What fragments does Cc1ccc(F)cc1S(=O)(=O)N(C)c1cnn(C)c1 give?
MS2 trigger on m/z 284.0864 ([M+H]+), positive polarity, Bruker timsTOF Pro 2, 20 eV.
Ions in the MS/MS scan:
major (>30%): 110.0716 [C5H8N3+]	111.0793	284.0867 [C12H15FN3O2S+]
moderate (5-30%): 96.0558 [C4H6N3+]
minor (<5%): 84.0678
